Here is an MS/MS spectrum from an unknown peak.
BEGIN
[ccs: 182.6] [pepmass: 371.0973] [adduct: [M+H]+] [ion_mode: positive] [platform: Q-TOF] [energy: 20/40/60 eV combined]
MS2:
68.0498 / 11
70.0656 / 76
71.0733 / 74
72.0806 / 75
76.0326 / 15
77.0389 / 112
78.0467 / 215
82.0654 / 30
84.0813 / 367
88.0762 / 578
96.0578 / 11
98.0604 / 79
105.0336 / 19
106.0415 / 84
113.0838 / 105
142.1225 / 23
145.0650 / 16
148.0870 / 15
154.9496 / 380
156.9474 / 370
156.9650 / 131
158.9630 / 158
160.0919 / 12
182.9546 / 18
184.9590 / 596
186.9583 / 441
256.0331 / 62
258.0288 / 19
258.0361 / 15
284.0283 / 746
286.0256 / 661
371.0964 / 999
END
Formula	C16H23BrN2O3
Name	2-(4-bromophenoxy)-N-[2-methyl-2-(morpholin-4-yl)propyl]acetamide
Smiles	CC(C)(CNC(=O)COc1ccc(Br)cc1)N1CCOCC1
